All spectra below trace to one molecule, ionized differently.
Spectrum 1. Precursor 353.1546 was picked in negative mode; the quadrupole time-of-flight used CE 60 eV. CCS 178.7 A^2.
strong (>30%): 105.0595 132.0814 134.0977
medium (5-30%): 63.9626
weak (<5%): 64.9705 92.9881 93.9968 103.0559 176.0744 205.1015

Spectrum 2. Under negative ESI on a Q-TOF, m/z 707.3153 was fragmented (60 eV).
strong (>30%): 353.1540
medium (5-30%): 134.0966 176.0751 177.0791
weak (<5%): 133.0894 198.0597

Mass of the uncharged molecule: 354.1619 from 353.1546 as [M-H]-, 354.1613 from 707.3153 as [2M-H]-.
Formula	C17H26N2O4S
Fragments	from the [M-H]- precursor, 134.0977 C9H12N-; 132.0814 C9H10N-; 105.0595 C7H7N-; 64.9705 HO2S-; 63.9626 O2S-
Smiles	CCC1CCN(S(=O)(=O)N(C)c2cccc(CCC(=O)O)c2)CC1
